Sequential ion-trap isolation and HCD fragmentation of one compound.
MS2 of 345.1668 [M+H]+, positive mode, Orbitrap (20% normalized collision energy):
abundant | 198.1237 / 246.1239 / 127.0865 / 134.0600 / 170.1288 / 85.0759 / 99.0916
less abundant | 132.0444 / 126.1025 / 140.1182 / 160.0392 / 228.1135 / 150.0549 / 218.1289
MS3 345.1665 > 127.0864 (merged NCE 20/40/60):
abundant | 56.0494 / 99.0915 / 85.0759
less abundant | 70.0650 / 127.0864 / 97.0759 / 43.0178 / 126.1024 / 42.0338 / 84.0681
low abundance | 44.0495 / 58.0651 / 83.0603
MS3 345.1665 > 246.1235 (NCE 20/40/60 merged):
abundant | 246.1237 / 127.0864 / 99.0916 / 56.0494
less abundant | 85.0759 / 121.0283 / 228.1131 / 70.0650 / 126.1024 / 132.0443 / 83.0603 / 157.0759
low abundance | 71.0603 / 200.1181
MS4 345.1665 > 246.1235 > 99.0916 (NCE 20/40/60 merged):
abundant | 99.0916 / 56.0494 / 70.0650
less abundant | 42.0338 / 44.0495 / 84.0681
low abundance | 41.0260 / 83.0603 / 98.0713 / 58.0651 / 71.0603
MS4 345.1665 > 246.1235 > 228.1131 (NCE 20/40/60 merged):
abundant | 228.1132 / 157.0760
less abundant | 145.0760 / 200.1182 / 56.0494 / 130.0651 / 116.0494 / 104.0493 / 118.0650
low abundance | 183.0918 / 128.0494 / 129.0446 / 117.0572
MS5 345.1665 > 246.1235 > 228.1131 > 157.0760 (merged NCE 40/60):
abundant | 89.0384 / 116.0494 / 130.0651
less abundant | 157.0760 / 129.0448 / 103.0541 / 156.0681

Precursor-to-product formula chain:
C16H21N6O3+ -(C10H10N4O2)-> C6H11N2O+
{"formula": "C16H20N6O3", "smiles": "CCNC(=O)N1CCN(C(=O)Cn2nnc3ccccc3c2=O)CC1"}
